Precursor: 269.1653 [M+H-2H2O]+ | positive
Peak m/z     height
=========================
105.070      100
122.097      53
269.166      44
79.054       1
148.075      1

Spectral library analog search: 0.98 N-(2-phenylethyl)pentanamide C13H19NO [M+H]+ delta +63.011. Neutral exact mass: 304.1787. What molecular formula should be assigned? C17H24N2O3. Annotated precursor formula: C17H21N2O+. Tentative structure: Cc1ccc(O)c(C(=O)NC(CC(N)=O)C2CCCCC2)c1. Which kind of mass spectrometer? Bruker timsTOF Pro 2. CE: 20 eV. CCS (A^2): 158.4.
